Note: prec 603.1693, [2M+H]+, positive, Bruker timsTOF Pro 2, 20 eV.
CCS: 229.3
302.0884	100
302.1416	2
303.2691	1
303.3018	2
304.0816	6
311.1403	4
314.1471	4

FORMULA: C13H19NO3S2
FRAGMENTS: 302.0884 C13H20NO3S2+
